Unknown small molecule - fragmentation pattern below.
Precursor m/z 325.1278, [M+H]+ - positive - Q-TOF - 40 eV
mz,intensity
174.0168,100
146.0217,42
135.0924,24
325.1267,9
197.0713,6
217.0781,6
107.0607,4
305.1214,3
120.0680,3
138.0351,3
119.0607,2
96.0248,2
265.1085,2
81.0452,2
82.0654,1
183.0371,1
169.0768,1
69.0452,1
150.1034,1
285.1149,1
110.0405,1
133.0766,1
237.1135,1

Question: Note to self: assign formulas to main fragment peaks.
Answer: 305.1214 C15H15F2N4O+, 217.0781 C12H10FN2O+, 174.0168 C7H3F3NO+, 146.0217 C6H3F3N+, 120.0680 C7H8N2+, 107.0607 C6H7N2+
Question: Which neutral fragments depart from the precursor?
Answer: FH (hydrogen fluoride) to 305.1214
Question: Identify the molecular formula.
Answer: C15H15F3N4O
Question: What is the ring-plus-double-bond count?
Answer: 9
Question: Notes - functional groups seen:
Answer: amide; pyridine; piperidine; imidazole; trifluoromethyl
Question: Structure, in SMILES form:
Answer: O=C(c1cccnc1C(F)(F)F)N1CCC(c2ncc[nH]2)CC1
